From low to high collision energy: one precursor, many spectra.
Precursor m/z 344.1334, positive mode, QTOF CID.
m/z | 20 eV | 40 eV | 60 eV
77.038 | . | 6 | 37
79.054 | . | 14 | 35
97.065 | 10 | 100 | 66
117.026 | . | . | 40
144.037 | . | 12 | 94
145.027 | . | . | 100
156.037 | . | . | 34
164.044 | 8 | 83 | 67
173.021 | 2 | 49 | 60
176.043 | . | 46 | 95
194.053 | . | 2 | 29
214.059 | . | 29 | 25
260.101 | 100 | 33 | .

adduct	[M+H]+
fragments	260.101 C11H13F3N3O+, 214.059 C9H7F3N3+, 194.053 C9H6F2N3+, 176.043 C6H5F3N3+, 164.044 C5H5F3N3+, 156.037 C6H4F2N3+, 144.037 C5H4F2N3+, 97.065 C6H9O+
formula	C14H16F3N5O2
smiles	Cc1noc(C(Nc2nccc(C(F)(F)F)n2)C2CCOCC2)n1
